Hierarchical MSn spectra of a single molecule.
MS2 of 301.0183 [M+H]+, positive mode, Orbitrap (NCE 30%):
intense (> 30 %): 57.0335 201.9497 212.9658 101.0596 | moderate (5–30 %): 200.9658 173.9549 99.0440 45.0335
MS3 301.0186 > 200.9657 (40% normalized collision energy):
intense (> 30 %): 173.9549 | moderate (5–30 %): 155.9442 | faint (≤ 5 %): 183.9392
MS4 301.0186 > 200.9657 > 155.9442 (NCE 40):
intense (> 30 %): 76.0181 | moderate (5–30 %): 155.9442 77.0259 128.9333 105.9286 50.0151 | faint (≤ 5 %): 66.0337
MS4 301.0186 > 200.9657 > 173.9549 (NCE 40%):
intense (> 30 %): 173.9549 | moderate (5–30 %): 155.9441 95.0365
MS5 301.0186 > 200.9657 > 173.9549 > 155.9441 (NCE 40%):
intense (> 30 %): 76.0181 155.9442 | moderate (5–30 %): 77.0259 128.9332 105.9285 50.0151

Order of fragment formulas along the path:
C11H14BrN2O3+ -(C5H8O2)-> C6H6BrN2O+ -(CH3NO)-> C5H3BrN+
C11H14BrN2O3+ -(C5H8O2)-> C6H6BrN2O+ -(CHN)-> C5H5BrNO+ -(H2O)-> C5H3BrN+
{"formula": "C11H13BrN2O3", "smiles": "O=C(NCC1COCCO1)c1ncccc1Br"}
